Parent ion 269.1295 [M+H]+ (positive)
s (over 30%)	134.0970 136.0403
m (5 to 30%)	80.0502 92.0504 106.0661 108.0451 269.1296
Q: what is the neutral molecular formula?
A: C16H16N2O2
Q: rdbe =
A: 10
Q: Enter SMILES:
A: Cc1cc(=O)c(C(=O)N2CC(C)c3ccccc32)c[nH]1
Q: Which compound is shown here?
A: 2-methyl-5-(3-methyl-2,3-dihydro-1H-indole-1-carbonyl)-1,4-dihydropyridin-4-one
Q: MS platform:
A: Bruker timsTOF Pro 2
Q: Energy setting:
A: stepped 20/40/60 eV
